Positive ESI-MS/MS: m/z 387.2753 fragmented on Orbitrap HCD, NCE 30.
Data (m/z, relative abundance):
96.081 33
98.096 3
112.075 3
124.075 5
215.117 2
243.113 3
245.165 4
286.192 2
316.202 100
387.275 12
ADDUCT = [M+H]+
FORMULA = C22H34N4O2
SMILES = CCN(CC)C(=O)c1cccc(NC(=O)CN2CCCC(N3CCCC3)C2)c1
